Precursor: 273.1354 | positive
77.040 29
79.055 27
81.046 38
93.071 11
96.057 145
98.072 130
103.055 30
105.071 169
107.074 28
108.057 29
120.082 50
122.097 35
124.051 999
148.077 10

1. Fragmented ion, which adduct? [M+H]+
2. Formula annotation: C14H16N4O2
3. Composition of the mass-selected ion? C14H17N4O2+
4. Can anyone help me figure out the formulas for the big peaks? 124.051 C5H6N3O+; 122.097 C8H12N+; 120.082 C8H10N+; 105.071 C8H9+; 103.055 C8H7+; 98.072 C4H8N3+; 96.057 C4H6N3+; 81.046 C4H5N2+
5. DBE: 9
6. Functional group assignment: amide; benzene ring; pyrazole
7. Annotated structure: Cn1ccc(NC(=O)C(=O)Nc2cc(C)cc(C)c2)n1
8. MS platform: Bruker timsTOF Pro 2
9. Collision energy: 40 eV
10. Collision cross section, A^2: 172.3
